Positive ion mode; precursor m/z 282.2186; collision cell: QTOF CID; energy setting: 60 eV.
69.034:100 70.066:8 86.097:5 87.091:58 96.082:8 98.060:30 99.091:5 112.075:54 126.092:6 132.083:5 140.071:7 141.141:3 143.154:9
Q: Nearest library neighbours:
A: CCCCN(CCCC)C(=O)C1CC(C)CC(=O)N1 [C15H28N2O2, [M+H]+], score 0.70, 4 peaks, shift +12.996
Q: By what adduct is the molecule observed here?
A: [M+H]+
Q: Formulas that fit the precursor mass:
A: C12H28FN3O3 (-0.5 ppm), C15H27N3O2 (+3.5 ppm), C10H28ClN7 (+6.6 ppm), C10H25F2N7 (-9.3 ppm); 6 CHNOPSFCl formulas within 10 ppm
Q: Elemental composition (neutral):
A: C15H27N3O2
Q: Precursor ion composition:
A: C15H28N3O2+
Q: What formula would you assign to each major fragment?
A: 143.154 C8H19N2+; 112.075 C6H10NO+; 98.060 C5H8NO+; 87.091 C4H11N2+; 69.034 C4H5O+
Q: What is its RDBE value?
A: 4
Q: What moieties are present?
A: amide; lactam; tertiary amine; piperazine
Q: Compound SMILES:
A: CC(C)CN1CCN(C(=O)C2CC(C)CC(=O)N2)CC1
Q: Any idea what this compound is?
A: (4S,6S)-4-methyl-6-[4-(2-methylpropyl)piperazine-1-carbonyl]piperidin-2-one
